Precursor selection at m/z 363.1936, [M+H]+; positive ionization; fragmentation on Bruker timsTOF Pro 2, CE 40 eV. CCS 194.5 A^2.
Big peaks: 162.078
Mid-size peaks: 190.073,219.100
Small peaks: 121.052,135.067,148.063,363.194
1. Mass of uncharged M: 362.1855
2. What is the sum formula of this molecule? C20H22N6O
3. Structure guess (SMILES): Cc1ccccc1C1=CCN(C(=O)CN(C)c2ncnc3nc[nH]c23)CC1
